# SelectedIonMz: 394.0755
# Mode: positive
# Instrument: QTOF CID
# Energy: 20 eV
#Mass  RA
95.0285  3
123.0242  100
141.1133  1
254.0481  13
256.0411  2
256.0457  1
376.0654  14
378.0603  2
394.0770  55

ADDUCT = [M+H]+
NEUTRAL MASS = 393.0680
FORMULA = C21H13ClFN3O2
SMILES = O=C(Nc1ccc(Cl)cc1-c1nc2ccccc2nc1O)c1ccccc1F
NAME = N-[4-chloro-2-(3-hydroxyquinoxalin-2-yl)phenyl]-2-fluorobenzamide
